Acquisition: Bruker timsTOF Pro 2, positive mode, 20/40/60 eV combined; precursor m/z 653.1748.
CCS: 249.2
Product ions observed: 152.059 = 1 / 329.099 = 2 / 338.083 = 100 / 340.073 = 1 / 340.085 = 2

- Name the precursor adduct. [2M+Na]+
- Which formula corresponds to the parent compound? C17H17NO3S
- Elemental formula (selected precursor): C34H34N2NaO6S2+
- What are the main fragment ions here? 338.083 C17H17NNaO3S+
- What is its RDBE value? 10
- SMILES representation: Cc1cc(C(=O)Nc2ccc(C3CC3C(=O)O)cc2)c(C)s1
